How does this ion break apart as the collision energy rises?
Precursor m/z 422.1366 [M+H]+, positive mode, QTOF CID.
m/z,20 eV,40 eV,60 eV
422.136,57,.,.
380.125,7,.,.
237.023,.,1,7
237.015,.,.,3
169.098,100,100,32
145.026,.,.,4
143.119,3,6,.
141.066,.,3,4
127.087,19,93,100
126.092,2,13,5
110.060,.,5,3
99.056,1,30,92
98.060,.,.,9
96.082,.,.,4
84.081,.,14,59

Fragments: 127.087 C6H11N2O+; 126.092 C7H12NO+; 99.056 C4H7N2O+; 84.081 C5H10N+
Formula: C17H22F3N3O4S
Smiles: c1c(CNC(=O)N2CCC(NC(C)=O)CC2)cc(S(C)(=O)=O)cc1C(F)(F)F
